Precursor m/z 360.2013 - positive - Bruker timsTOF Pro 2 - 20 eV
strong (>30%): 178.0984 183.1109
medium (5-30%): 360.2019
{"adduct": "[M+H]+", "candidate_formulas": "C17H29NO7 (-1.1 ppm), C16H24F3N5O (+2.0 ppm), C12H31Cl2N7O (-7.5 ppm), C17H30ClN3O3 (-9.9 ppm); 42 CHNOPSFCl formulas within 10 ppm", "formula": "C16H24F3N5O", "fragments": "183.1109 C7H14F3N2+, 178.0984 C9H12N3O+", "smiles": "CC(N1CCN(C(=O)Nc2cnc(C(C)(C)C)nc2)CC1)C(F)(F)F"}
